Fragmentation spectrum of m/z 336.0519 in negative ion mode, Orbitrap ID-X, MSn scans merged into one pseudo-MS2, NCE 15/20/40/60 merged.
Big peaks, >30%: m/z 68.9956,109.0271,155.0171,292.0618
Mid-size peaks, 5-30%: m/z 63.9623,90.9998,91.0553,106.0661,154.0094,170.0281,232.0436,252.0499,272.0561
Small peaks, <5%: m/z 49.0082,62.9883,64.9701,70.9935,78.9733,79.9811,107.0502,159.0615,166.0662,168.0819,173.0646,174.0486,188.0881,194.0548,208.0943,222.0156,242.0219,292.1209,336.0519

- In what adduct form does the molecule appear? [M-H]-
- Provide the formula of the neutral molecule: C13H14F3NO4S
- Give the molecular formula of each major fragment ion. 292.0618 C12H13F3NO2S-; 155.0171 C7H7O2S-; 68.9956 CF3-
- Structural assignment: Cc1cccc(S(=O)(=O)N2CCC(C(=O)O)(C(F)(F)F)C2)c1
